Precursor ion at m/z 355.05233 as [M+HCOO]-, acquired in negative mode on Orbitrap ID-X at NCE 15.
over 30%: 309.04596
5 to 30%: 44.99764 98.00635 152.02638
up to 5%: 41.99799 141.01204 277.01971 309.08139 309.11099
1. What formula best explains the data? C14H15ClN2O2S
2. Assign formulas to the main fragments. 309.04596 C14H14ClN2O2S-; 277.01971 C13H10ClN2OS-; 98.00635 C4H4NS-
3. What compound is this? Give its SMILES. COC(CNC(=O)Nc1cccs1)c1ccccc1Cl
